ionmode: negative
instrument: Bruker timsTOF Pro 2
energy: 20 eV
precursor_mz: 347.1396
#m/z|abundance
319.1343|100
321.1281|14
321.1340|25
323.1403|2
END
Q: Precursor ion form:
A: [M-H]-
Q: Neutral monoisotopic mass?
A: 348.1465
Q: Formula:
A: C16H21ClN6O
Q: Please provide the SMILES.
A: n1(CC(=O)NCC2CCN(Cc3ccccc3Cl)CC2)cnnn1
